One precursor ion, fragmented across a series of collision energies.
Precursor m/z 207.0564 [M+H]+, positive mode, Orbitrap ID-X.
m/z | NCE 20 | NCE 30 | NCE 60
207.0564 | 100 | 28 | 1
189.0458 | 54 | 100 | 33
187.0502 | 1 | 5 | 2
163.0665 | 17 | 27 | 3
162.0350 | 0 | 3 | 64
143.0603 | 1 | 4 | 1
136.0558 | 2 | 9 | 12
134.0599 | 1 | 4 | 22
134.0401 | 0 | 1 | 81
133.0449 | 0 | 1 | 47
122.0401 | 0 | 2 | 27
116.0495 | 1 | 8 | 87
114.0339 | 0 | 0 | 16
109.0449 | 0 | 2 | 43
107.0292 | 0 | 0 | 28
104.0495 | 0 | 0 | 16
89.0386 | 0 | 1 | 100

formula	C10H7FN2O2
smiles	c1cccc(F)c1-c1[nH]ncc1C(=O)O
name	3-(2-FLUOROPHENYL)-1H-PYRAZOLE-4-CARBOXYLIC ACID
